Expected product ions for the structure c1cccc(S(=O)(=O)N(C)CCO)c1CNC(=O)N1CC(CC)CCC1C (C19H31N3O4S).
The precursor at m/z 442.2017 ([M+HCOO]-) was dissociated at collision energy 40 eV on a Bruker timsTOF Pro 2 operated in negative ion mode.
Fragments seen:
tall (above 30% of base peak): 64.9713 [HO2S-] / 132.0443 [C8H6NO-] / 138.0235 [C3H8NO3S-] / 259.1801 [C16H23N2O-] / 323.1437 [C16H23N2O3S-] | medium (5-30%): 104.0499 [C7H6N-] / 168.0130 [C7H6NO2S-] / 352.1682
